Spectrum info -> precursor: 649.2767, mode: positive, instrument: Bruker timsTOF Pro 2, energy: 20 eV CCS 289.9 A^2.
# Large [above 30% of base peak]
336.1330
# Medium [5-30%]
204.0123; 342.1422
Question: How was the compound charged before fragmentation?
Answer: [2M+Na]+
Question: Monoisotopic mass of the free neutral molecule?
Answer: 313.1426
Question: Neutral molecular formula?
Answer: C17H19N3O3
Question: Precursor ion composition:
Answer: C34H38N6NaO6+
